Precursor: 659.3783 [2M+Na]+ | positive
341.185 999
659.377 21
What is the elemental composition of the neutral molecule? C18H26N2O3. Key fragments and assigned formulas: 341.185 C18H26N2NaO3+. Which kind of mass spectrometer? Bruker timsTOF Pro 2. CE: 20 eV. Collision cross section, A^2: 261.4.
